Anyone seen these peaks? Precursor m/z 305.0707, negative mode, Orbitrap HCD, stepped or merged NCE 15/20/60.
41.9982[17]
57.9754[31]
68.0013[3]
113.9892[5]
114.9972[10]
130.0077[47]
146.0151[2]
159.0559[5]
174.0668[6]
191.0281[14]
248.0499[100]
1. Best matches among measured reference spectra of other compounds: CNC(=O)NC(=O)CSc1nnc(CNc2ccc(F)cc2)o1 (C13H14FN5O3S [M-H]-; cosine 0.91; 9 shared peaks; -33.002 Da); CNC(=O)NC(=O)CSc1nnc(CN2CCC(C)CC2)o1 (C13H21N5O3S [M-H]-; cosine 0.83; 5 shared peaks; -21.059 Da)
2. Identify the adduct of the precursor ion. [M-H]-
3. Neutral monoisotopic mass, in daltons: 306.0787
4. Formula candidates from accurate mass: C11H16FN2O5P (-0.4 ppm), C13H14N4O3S (-2.2 ppm), C12H22Cl2F2S (-2.5 ppm), C11H8F2N8O (-3.1 ppm); 30 CHNOPSFCl formulas within 5 ppm
5. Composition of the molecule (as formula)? C13H14N4O3S
6. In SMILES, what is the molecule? CNC(=O)NC(=O)CSc1nnc(Cc2ccccc2)o1
